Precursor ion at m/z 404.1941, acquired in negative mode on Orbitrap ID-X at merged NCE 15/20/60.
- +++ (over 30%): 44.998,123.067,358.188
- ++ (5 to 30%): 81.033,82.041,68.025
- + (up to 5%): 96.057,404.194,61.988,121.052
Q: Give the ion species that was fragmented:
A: [M+HCOO]-
Q: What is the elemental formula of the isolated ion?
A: C19H26N5O5-
Q: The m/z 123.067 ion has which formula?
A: C5H7N4-
Q: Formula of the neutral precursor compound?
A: C18H25N5O3
Q: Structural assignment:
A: COc1ccc(CC(C)CNC(=O)N2CCn3cnnc3C2)cc1OC
